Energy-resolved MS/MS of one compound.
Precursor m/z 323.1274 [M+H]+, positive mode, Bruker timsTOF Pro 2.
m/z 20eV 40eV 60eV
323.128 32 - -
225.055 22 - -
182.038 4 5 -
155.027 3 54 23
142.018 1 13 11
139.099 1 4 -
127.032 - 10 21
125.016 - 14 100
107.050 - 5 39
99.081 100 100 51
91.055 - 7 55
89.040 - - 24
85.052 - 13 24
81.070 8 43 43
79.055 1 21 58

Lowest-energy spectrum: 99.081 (C6H11O+) on top. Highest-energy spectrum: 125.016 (C7H6Cl+) on top.
Major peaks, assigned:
225.055 C9H10ClN4O+, 155.027 C8H8ClO+, 127.032 C7H8Cl+, 125.016 C7H6Cl+, 107.050 C7H7O+, 99.081 C6H11O+, 91.055 C7H7+, 89.040 C7H5+
Anyone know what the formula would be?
C15H19ClN4O2
Any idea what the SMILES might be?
Cc1ccc(OCc2nnnn2CC2CCOCC2)c(Cl)c1
